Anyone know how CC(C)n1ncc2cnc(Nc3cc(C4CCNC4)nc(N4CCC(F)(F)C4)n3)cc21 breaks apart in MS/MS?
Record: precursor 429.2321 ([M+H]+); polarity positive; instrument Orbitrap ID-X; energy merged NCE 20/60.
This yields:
429.232: I = 1.00 (C21H27F2N8+)
400.206: I = 0.11 (C20H24F2N7+)
398.191: I = 0.07 (C20H22F2N7+)
370.159: I = 0.12 (C18H18F2N7+)
358.159: I = 0.26 (C17H18F2N7+)
356.143: I = 0.25 (C17H16F2N7+)
238.109: I = 0.12 (C13H12N5+)
226.109: I = 0.10 (C12H12N5+)
202.109: I = 0.04 (C10H12N5+)
197.088: I = 0.10
178.097: I = 0.06
94.065: I = 0.14
